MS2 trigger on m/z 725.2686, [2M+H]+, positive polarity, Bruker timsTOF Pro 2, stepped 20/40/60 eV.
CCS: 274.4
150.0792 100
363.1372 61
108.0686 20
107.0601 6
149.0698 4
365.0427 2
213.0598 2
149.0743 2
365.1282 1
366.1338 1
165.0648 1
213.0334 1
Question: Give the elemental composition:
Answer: C18H22N2O4S
Question: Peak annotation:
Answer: 363.1372 C18H23N2O4S+; 150.0792 C8H10N2O+; 108.0686 C6H8N2+
Question: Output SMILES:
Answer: c1cc(OC)c(S(=O)(=O)Nc2ccc(NC(C)=O)cc2)cc1C(C)C
